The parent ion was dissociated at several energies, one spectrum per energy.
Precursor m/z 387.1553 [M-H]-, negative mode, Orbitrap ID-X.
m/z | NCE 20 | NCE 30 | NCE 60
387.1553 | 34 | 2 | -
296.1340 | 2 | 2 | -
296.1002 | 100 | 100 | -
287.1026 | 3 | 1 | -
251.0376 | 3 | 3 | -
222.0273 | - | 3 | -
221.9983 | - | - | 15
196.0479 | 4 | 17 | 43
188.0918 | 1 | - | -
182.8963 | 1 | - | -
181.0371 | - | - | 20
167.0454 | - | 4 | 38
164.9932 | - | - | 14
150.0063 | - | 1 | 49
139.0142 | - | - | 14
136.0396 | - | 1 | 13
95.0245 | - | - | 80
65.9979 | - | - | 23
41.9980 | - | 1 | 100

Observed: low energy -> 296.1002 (C13H16N2O6-) base peak; high energy -> 41.9980 (CNO-) base peak.
Question: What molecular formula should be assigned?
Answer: C20H24N2O6
Question: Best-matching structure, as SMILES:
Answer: CCOC(=O)c1c(OCc2ccccc2)c(=O)ccn1NC(=O)OC(C)(C)C
